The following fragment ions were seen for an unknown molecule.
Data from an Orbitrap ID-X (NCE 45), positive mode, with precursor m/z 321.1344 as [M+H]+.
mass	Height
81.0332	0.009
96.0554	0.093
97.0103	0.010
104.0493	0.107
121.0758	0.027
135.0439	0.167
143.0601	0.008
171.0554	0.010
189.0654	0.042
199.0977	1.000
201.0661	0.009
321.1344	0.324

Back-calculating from [M+H]+, 321.1344 - 1.0073 yields a neutral mass of 320.1271 Da.
27 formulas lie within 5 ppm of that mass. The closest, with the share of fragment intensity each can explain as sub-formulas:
C18H16N4O2 -0.6 ppm, 99%
C9H18FN8O2P -1.0 ppm, 99%
C10H18ClFN8O -1.5 ppm, 99%
C15H17FN4O3 -4.2 ppm, 99%
Coverage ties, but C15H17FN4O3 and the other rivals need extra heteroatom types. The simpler C18H16N4O2 is right (-0.6 ppm; RDBE 13).
Main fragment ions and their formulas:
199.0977 C11H11N4+, loss of C7H6O2
135.0439 C8H7O2+, loss of C10H10N4; methylenedioxybenzyl or methoxybenzoyl
Parts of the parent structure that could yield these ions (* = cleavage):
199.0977 *Cc1c(N)nc(-c2ccccc2)nc1N
135.0439 *Cc1ccc2c(c1)OCO2
Result: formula C18H16N4O2, SMILES Nc1nc(-c2ccccc2)nc(N)c1Cc1ccc2c(c1)OCO2
